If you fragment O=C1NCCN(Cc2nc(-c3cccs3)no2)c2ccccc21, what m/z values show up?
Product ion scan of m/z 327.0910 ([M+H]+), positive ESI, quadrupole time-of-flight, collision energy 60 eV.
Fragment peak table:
strong (>30%): 118.065 130.066 134.061
medium (5-30%): 77.039 79.054 91.054 103.054 104.050 105.034 106.065 116.050 117.057 120.081 132.045 146.060 146.083 148.076 156.069 157.076 175.087
